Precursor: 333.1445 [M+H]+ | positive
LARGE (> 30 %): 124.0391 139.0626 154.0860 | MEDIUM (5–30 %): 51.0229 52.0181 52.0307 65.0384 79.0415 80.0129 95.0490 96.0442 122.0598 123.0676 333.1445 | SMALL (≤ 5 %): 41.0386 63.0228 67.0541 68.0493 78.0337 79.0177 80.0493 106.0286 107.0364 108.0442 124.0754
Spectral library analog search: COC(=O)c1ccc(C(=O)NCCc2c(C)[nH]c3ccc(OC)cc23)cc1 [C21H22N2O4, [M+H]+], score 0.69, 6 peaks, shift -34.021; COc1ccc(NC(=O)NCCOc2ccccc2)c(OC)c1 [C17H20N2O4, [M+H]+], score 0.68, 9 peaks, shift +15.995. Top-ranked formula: C17H20N2O5. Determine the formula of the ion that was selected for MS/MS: C17H21N2O5+. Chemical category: Benzenoids > Benzene and substituted derivatives. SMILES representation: O(C)c1cc(OC)ccc1NC(=O)Nc1ccc(OC)cc1OC. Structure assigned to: 1,3-bis(2,4-dimethoxyphenyl)urea. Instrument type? Orbitrap ID-X, MSn scans merged into one pseudo-MS2. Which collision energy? stepped or merged NCE 15/20/40/60.
